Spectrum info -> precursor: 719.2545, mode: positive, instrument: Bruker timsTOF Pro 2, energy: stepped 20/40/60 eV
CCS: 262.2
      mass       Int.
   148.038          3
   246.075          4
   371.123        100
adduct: [2M+Na]+
formula: C17H20N2O6
fragments: 246.075 C13H12NO4+
groups: ester; amide; imide; benzene ring
smiles: CCOc1ccc(C(=O)NCC(=O)OCC(=O)N2CCCC2=O)cc1
name: 2-oxo-2-(2-oxopyrrolidin-1-yl)ethyl 2-[(4-ethoxyphenyl)formamido]acetate
